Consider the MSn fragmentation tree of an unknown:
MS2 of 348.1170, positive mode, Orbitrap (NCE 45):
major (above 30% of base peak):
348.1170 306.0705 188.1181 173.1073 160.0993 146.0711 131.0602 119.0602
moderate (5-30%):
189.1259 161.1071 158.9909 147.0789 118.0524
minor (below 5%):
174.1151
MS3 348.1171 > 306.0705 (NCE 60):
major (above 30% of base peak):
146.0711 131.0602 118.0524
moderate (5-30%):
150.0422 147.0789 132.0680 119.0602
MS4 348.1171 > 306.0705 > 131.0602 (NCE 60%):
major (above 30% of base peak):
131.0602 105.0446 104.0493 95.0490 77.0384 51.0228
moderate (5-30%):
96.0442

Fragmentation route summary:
C17H19FN3O2S+ -(C3H6)-> C14H13FN3O2S+ -(C6H6FNO2S)-> C8H7N2+
Give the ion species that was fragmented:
[M+H]+
Neutral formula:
C17H18FN3O2S
What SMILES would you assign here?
CCCn1cnc2cc(CNS(=O)(=O)c3ccc(F)cc3)ccc21
Title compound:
4-FLUORO-N-[(1-PROPYL-1H-1,3-BENZODIAZOL-5-YL)METHYL]BENZENE-1-SULFONAMIDE
